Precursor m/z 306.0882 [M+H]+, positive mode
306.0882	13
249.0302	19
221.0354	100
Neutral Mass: 305.0810
Formula: C12H14F3N3OS
Fragments: 249.0302 C9H8F3N2OS+, 221.0354 C8H8F3N2S+
Smiles: O=C(NC1CC1)C1CCCN1c1ncc(C(F)(F)F)s1
Instrument: Orbitrap ID-X
Collision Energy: NCE 20%
